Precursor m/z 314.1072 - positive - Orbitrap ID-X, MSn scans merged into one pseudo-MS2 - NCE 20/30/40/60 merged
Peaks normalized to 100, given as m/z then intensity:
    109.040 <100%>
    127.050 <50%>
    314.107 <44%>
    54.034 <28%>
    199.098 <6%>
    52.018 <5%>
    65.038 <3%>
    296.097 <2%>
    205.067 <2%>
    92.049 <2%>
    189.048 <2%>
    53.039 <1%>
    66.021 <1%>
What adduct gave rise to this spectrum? [M+H]+. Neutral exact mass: 313.0997. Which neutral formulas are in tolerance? C15H15N5OS (+0.6 ppm), C7H16F5N5OS (+1.1 ppm), C11H18ClF2N3O3 (-1.8 ppm), C12H13F6N3 (-4.6 ppm), C14H19NO5S (+4.9 ppm); 22 CHNOPSFCl formulas within 5 ppm. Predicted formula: C15H15N5OS. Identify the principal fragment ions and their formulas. 199.098 C11H11N4+; 109.040 C5H5N2O+; 52.018 C3H2N+. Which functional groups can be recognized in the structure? amide; aniline nitrogen; benzene ring; pyrazole; thiazole. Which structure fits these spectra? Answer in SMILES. Cc1csc(Nc2ccc(NC(=O)c3ccn(C)n3)cc2)n1.
